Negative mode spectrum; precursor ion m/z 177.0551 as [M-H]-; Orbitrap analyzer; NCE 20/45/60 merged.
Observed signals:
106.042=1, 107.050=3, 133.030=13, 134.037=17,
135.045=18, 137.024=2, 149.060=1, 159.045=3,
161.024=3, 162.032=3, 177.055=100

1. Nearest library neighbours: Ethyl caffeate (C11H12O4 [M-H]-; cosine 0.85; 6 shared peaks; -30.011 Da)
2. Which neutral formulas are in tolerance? C5H11ClN4O (+1.3 ppm), C8H12F2S (-2.3 ppm), C10H10O3 (-3.5 ppm)
3. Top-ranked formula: C10H10O3
4. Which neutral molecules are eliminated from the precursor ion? H2O (water) to 159.045
5. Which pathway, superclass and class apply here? Shikimates and Phenylpropanoids; Phenylpropanoids (C6-C3); Cinnamic acids and derivatives
6. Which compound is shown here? Osmundacetone
7. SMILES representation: CC(=O)C=Cc1ccc(O)c(O)c1
8. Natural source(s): Inonotus obliquus, Inonotus hispidus
